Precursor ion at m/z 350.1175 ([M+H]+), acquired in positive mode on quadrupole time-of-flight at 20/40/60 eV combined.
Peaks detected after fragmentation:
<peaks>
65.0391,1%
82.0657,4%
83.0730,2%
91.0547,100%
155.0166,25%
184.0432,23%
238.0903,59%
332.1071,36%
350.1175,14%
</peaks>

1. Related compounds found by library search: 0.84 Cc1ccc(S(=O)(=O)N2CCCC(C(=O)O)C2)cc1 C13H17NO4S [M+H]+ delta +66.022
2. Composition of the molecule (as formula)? C16H19N3O4S
3. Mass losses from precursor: H2O (water) to 332.1071
4. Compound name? 1-[1-(2-methylbenzenesulfonyl)piperidin-3-yl]-1H-pyrazole-4-carboxylic acid
5. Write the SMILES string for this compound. Cc1ccccc1S(=O)(=O)N1CCCC(n2cc(C(=O)O)cn2)C1
